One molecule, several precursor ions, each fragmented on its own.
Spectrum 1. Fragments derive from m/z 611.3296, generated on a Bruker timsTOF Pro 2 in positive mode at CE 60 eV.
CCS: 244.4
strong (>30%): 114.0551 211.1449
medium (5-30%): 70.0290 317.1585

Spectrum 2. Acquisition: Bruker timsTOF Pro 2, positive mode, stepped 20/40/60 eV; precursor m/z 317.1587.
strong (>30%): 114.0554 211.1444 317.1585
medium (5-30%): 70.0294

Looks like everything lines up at 294.1702 from 611.3296 as [2M+Na]+; 294.1695 from 317.1587 as [M+Na]+ neutral.
1. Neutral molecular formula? C14H22N4O3
2. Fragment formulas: from the [M+Na]+ precursor, 211.1444 C11H19N2O2+; 114.0554 C5H8NO2+; 70.0294 C3H4NO+
3. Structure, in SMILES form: Cc1nc(C2CCCCCN2C(=O)N2CCOCC2)no1
4. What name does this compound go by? 2-(5-methyl-1,2,4-oxadiazol-3-yl)-1-(morpholine-4-carbonyl)azepane
